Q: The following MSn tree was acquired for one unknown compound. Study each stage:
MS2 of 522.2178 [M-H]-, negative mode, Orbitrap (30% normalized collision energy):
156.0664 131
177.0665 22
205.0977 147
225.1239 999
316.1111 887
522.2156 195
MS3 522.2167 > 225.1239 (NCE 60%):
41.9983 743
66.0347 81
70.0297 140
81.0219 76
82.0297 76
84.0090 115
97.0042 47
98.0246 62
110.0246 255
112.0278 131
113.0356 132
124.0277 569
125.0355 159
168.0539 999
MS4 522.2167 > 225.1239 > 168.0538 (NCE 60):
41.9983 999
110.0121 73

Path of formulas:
C27H32N5O4S- -(C16H15N3OS)-> C11H17N2O3- -(C4H9)-> C7H8N2O3-
So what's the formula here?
C27H33N5O4S
Molecule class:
Carboxylic acids and derivatives / Amino acids, peptides, and analogues
Compound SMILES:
Cc1ncsc1-c1ccc(CNC(=O)C2CC(O)CN2C(=O)C(NC(=O)C2(C#N)CC2)C(C)(C)C)cc1
